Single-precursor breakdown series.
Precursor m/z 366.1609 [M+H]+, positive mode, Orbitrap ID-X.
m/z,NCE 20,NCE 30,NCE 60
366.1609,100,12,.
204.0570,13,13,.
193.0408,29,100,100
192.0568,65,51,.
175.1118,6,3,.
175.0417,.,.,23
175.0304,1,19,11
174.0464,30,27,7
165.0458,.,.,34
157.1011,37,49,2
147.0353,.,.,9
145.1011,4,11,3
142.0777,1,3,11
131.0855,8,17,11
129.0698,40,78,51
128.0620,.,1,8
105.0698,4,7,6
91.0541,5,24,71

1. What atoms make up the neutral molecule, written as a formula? C21H20FN3O2
2. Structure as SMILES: c1c(F)cc(C(=O)NCC2(c3ccccc3)CCOCC2)c2nccnc12
